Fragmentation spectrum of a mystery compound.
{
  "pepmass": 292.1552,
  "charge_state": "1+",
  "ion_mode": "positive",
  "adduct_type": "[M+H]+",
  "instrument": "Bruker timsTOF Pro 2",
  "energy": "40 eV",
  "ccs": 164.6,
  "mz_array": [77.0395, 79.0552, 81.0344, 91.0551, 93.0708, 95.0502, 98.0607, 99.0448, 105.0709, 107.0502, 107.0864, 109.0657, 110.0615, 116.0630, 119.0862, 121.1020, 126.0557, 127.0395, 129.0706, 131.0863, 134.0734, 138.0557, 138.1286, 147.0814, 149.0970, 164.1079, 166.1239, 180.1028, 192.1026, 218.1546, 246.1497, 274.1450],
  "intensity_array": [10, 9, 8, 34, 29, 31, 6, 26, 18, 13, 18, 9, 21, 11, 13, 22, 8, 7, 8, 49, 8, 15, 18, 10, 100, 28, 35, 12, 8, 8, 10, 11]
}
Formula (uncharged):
C16H21NO4
Structure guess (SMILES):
CC1(C)Cc2occc2CN(C(=O)C2CC(C(=O)O)C2)C1
